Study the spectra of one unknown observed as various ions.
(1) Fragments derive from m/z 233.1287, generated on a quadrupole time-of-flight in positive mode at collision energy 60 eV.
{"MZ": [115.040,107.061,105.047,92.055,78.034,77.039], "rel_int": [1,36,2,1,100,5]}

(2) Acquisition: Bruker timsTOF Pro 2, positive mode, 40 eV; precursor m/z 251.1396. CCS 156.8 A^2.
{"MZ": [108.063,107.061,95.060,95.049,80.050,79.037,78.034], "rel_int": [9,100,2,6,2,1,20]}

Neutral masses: 250.1320 from 233.1287 as [M+H-H2O]+; 250.1323 from 251.1396 as [M+H]+.
Give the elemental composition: C13H18N2O3
Q: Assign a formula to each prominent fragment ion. from the [M+H-H2O]+ precursor, 107.061 C6H7N2+; 78.034 C5H4N+; 77.039 C6H5+
Top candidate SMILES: OC(=O)C(CNc1ccccn1)C1CCOCC1
Can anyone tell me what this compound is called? 2-(oxan-4-yl)-3-[(pyridin-2-yl)amino]propanoic acid
